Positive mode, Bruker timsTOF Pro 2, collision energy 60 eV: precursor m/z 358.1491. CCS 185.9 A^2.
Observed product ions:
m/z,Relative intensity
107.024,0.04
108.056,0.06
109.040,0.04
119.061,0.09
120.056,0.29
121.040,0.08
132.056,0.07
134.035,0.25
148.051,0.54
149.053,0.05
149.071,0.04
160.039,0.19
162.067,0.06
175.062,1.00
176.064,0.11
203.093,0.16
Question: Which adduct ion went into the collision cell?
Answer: [M+H]+
Question: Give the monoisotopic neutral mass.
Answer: 357.1413
Question: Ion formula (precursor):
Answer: C15H19F3N5O2+
Question: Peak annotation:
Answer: 149.071 C8H9N2O+; 134.035 C6H4N3O+; 121.040 C6H5N2O+; 120.056 C6H6N3+; 108.056 C5H6N3+
Question: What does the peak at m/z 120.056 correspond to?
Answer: C6H6N3+
Question: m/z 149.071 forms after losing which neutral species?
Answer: C7H10F3N3O
Question: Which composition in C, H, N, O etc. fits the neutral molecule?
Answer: C15H18F3N5O2
Question: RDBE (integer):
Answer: 8
Question: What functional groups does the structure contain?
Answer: amide, alcohol, pyrrolidine, pyrazole, trifluoromethyl
Question: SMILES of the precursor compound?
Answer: CCn1cc(C(=O)N2CCC(O)(C(F)(F)F)C2)c(-c2cnn(C)c2)n1
